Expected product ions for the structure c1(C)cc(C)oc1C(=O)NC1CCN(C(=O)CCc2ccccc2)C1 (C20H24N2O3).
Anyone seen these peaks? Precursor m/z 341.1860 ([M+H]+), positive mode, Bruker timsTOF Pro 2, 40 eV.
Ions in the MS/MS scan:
No., MZ, I
1, 70.0659, 42
2, 91.0551, 37
3, 105.0705, 170
4, 113.0716, 87
5, 123.0445, 999
6, 163.0870, 25
7, 209.1291, 88
